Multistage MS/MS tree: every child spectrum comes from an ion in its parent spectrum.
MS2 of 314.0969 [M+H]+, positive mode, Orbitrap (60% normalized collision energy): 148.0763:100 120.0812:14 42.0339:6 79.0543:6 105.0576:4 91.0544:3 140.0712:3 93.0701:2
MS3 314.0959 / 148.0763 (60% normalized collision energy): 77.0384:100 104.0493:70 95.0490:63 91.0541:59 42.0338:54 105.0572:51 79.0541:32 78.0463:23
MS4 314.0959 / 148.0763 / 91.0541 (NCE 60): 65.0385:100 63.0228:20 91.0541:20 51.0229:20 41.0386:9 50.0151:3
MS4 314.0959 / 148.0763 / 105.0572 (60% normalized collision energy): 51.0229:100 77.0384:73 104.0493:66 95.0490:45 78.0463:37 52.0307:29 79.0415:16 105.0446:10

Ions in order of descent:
C16H16N3O2S+, minus C7H6N2OS gives C9H10NO+, minus C2H3NO gives C7H7+
C16H16N3O2S+, minus C7H6N2OS gives C9H10NO+, minus C2H3O gives C7H7N+
Give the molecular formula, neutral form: C16H15N3O2S
Putative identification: 4-(DIMETHYLAMINO)-N-[3-(THIOPHEN-2-YL)-1,2-OXAZOL-5-YL]BENZAMIDE
Report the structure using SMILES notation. CN(C)c1ccc(C(=O)Nc2cc(-c3cccs3)no2)cc1
